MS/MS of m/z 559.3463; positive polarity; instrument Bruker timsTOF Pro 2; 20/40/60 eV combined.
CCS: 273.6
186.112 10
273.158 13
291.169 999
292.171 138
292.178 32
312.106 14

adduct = [2M+Na]+
formula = C14H24N2O3
fragments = 291.169 C14H24N2NaO3+
smiles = CC1CCN(C(=O)CCC2(C)CCC(=O)N2)CC1O
